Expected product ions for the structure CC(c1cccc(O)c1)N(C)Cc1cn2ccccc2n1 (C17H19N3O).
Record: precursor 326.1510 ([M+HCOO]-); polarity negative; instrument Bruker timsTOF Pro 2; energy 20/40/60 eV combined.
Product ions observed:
[118.0286,2]
[119.0493,37]
[120.0570,13]
[121.0645,4]
[134.0610,3]
[280.1450,100]
